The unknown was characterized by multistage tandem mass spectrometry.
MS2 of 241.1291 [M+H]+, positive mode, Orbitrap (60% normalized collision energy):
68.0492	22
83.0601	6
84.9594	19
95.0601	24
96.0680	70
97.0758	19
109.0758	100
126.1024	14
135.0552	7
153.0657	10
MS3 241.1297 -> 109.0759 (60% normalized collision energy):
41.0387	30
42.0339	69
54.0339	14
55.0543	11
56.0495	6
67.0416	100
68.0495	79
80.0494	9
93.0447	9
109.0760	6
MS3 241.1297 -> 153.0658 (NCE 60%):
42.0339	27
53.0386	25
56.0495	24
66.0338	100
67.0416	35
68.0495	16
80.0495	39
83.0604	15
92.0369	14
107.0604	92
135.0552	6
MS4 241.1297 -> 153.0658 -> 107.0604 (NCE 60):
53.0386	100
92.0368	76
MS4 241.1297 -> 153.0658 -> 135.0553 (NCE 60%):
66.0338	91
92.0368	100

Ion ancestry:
C10H17N4O3+ -(C4H8N2O3)-> C6H9N2+
C10H17N4O3+ -(C3H8N2O)-> C7H9N2O2+ -(CH2O2)-> C6H7N2+
C10H17N4O3+ -(C3H8N2O)-> C7H9N2O2+ -(H2O)-> C7H7N2O+
Best-fit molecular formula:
C10H16N4O3
Canonical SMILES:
O=C(O)C(Cc1cncn1C)NC(=O)CCN
Assigned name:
Anserine
